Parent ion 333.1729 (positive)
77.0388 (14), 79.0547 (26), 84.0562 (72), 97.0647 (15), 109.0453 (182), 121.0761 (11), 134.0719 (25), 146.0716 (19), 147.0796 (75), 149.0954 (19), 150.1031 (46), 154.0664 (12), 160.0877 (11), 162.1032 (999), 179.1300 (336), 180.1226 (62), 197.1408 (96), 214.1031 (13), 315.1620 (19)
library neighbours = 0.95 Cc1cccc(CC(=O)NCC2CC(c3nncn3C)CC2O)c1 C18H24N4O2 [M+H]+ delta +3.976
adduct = [M+H]+
neutral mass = 332.1649
candidate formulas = C14H22F2N4O3 (-1.1 ppm), C17H21FN4O2 (+2.3 ppm), C12H21F5N4O (+6.2 ppm); 42 CHNOPSFCl formulas within 10 ppm
formula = C17H21FN4O2
smiles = Cn1cnnc1C1CC(O)C(CNC(=O)Cc2ccc(F)cc2)C1
name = 2-(4-fluorophenyl)-N-{[(1R,2R,4S)-2-hydroxy-4-(4-methyl-4H-1,2,4-triazol-3-yl)cyclopentyl]methyl}acetamide
instrument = Bruker timsTOF Pro 2
collision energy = 40 eV
ccs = 179.3
